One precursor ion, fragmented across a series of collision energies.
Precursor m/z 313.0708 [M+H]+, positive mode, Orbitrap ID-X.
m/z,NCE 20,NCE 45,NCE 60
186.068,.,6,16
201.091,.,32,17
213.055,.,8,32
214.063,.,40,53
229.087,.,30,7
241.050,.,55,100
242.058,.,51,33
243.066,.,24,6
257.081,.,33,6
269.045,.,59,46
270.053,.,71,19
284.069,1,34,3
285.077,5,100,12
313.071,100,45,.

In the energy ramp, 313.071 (C17H13O6+) starts as the base peak and 241.050 (C14H9O4+) ends as it.
fragments: 285.077 C16H13O5+; 284.069 C16H12O5+; 270.053 C15H10O5+; 269.045 C15H9O5+; 257.081 C15H13O4+; 243.066 C14H11O4+; 242.058 C14H10O4+; 241.050 C14H9O4+
formula: C17H12O6
class: Coumarins and derivatives / Furanocoumarins
smiles: COc1cc2c(c3oc(=O)c4c(c13)CCC4=O)C1C=COC1O2
name: AFLATOXIN B1
